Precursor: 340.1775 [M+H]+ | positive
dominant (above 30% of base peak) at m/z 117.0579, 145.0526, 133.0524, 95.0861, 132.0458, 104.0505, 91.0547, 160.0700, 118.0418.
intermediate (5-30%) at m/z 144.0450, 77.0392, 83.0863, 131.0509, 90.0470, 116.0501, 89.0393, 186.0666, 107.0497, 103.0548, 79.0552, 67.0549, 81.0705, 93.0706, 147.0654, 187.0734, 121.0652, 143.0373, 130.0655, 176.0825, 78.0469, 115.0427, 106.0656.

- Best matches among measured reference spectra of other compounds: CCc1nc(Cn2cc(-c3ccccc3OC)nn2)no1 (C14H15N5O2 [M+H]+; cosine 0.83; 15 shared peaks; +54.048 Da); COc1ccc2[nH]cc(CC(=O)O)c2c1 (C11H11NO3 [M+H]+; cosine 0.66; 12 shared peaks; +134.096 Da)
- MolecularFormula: C18H21N5O2
- Assign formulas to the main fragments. 132.0458 C8H6NO+, 91.0547 C7H7+, 90.0470 C7H6+, 83.0863 C6H11+, 77.0392 C6H5+
- Present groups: methoxy; benzene ring
- Propose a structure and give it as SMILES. COc1ccccc1-c1cn(Cc2noc(C3CCCCC3)n2)nn1
- MS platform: Bruker timsTOF Pro 2
- Collision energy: 60 eV
- Collision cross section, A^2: 189.4
